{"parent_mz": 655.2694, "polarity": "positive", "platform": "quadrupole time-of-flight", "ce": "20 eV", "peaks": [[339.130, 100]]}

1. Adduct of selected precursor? [2M+Na]+
2. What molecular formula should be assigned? C15H19F3N2O2
